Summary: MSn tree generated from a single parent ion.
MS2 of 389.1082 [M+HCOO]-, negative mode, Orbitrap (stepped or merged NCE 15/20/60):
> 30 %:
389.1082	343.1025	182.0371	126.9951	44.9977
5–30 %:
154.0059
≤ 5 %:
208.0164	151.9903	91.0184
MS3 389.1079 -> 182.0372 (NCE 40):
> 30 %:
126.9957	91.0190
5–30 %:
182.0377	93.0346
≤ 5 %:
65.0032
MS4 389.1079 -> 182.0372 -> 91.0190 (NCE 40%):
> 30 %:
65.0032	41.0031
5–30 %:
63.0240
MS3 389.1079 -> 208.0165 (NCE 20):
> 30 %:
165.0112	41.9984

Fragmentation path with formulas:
C17H20ClF2N2O4- -(C8H11F2NO3)-> C9H9ClNO- -(C3H6ClN)-> C6H3O-
C17H20ClF2N2O4- -(C7H13F2NO2)-> C10H7ClNO2-
{"formula": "C16H19ClF2N2O2", "smiles": "C1(NC(=O)NC2CCC(F)(F)CC2)CCOc2c(Cl)cccc21"}
